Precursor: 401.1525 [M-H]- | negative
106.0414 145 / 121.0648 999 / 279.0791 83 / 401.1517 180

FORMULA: C21H26N2O4S
SMILES: c1(OCCCNS(=O)(=O)c2ccc(C3CNC(=O)C3)cc2)ccc(CC)cc1
INSTRUMENT: Orbitrap ID-X
COLLISION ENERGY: merged NCE 20/30/60
